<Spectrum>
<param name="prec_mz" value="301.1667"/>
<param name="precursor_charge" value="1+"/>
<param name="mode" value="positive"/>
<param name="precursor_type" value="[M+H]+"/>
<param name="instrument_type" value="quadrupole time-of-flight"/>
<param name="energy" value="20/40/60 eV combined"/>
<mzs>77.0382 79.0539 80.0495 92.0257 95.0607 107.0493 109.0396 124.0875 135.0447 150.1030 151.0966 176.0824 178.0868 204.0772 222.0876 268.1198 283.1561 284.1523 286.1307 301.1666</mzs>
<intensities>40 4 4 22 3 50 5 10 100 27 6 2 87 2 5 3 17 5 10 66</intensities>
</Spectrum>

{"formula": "C16H20N4O2", "smiles": "c1cc(OC)cc(C(=O)NCCNc2nc(C)cnc2C)c1", "name": "N-{2-[(3,6-dimethylpyrazin-2-yl)amino]ethyl}-3-methoxybenzamide"}
